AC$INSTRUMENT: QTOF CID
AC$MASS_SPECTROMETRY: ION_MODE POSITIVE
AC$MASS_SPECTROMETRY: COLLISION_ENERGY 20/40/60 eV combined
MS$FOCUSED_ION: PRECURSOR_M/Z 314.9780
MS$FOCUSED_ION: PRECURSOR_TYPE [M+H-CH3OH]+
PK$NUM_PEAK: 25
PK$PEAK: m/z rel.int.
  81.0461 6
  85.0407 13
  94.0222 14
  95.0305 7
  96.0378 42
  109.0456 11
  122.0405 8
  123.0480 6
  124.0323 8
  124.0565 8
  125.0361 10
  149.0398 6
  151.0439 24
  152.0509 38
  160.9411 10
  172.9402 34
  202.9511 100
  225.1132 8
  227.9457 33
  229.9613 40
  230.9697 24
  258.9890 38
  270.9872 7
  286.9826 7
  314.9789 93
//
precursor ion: C11H9BrFN2O3+
fragments: 258.9890 C9H9BrFN2O+, 202.9511 C7H5BrFO+, 172.9402 C6H3BrF+, 96.0378 C6H5F+, 94.0222 C6H3F+
formula: C12H12BrFN2O4
smiles: COCc1nn(CCOc2cc(F)cc(Br)c2)c(=O)o1
name: 3-[2-(3-bromo-5-fluorophenoxy)ethyl]-5-(methoxymethyl)-2,3-dihydro-1,3,4-oxadiazol-2-one
